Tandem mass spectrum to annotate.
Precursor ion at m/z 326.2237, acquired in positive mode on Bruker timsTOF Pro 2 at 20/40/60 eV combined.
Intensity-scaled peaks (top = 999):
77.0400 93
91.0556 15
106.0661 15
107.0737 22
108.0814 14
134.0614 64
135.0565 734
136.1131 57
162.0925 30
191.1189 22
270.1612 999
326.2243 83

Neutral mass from [M+H]+: 326.2237 - 1.0073 = 325.2164 Da.
At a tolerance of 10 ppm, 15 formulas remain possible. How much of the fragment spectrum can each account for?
C18H32NO2P -2.0 ppm, 63%
C12H29ClFN7 +2.2 ppm, 91%
C20H27N3O +3.1 ppm, 100%
C10H25F2N9O +4.3 ppm, 56%
C13H24FN9 +7.9 ppm, 61%
The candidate C20H27N3O wins on explained fragment intensity; error +3.1 ppm, RDBE 9.
Can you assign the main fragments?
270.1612 C16H20N3O+, loss of butene (C4H8)
136.1131 C9H14N+, loss of C11H14N2O
135.0565 C7H7N2O+, loss of C13H21N
134.0614 C8H8NO+, loss of C12H20N2
77.0400 C6H5+, loss of C14H23N3O; phenyl
Substructures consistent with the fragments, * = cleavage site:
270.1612 *n1nc(C(=O)N(CC)c2ccccc2C)cc1C1CC1
136.1131 *N(CC)c1ccccc1C
135.0565 *C(=O)c1cc(C2CC2)n(*)n1
134.0614 *C(=O)N(*)c1ccccc1C
The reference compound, CCN(C(=O)c1cc(C2CC2)n(C(C)(C)C)n1)c1ccccc1C, has the formula C20H27N3O.
